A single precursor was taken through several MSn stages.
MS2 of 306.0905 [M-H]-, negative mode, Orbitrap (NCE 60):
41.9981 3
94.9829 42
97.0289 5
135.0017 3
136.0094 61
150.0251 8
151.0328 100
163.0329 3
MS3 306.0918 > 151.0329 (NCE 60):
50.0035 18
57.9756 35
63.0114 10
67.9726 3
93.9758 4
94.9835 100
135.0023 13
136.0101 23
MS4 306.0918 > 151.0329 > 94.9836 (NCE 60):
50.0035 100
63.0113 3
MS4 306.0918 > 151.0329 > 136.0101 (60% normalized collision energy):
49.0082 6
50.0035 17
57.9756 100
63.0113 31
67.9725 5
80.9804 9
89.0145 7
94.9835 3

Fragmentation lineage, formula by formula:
C14H16N3O3S- -(C7H9NO3)-> C7H7N2S- -(CH3)-> C6H4N2S-
Which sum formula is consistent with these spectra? C14H17N3O3S. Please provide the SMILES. C1C(CC(=O)O)CCN1C(=O)c1cc2c(C)nn(C)c2s1.
